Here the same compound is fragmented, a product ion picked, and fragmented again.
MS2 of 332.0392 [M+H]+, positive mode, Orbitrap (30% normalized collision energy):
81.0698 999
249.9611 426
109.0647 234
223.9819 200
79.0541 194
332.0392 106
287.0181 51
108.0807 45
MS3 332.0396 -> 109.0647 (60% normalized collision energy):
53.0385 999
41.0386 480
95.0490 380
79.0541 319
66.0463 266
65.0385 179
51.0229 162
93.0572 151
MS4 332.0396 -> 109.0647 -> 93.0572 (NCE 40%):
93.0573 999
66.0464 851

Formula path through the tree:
C15H15BrN3O+ -(C8H6BrN3)-> C7H9O+
Question: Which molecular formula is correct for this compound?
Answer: C15H14BrN3O
Question: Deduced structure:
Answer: C=C1CC(C)(C(=O)Nc2ccc3cc(Br)cnc3n2)C1
Question: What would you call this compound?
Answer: N-(6-bromo-1,8-naphthyridin-2-yl)-1-methyl-3-methylidenecyclobutane-1-carboxamide
